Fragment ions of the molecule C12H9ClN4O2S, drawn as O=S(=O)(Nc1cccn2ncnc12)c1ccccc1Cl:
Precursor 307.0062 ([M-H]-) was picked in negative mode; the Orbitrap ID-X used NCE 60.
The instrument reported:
large (> 30 %): 131.0357 [C6H3N4-] 132.0434 [C6H4N4-] 133.0513 [C6H5N4-]
medium (5–30 %): 77.9649 [NO2S-] 105.0326 207.0667
small (≤ 5 %): 93.0200
